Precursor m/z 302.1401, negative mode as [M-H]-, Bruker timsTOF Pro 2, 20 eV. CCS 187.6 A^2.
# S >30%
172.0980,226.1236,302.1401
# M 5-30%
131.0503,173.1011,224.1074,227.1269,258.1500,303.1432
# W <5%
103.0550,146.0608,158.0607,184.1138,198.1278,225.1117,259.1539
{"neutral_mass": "303.1471", "formula": "C17H21NO4", "fragments": "258.1500 C16H20NO2-; 226.1236 C15H16NO-; 224.1074 C15H14NO-; 172.0980 C8H14NO3-; 131.0503 C9H7O-", "smiles": "COCC1(C(=O)O)CCCN(C(=O)C2Cc3ccccc32)C1"}
